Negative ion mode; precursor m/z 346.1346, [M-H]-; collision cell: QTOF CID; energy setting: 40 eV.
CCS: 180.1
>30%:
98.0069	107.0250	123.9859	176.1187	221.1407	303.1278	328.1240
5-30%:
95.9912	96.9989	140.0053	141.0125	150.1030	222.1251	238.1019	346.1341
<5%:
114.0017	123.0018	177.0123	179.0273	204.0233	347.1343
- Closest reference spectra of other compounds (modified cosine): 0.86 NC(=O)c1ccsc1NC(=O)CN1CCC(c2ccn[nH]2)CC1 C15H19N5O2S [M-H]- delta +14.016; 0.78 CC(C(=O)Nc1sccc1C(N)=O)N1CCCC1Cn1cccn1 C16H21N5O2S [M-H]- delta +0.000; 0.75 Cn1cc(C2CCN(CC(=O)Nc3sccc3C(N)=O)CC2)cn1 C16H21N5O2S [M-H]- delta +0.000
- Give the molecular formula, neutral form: C16H21N5O2S
- Label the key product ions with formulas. 303.1278 C15H19N4OS-, 176.1187 C10H14N3-, 98.0069 C4H4NS-
- Structure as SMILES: CC(C(=O)Nc1sccc1C(N)=O)N1CCC(c2cn[nH]c2)CC1
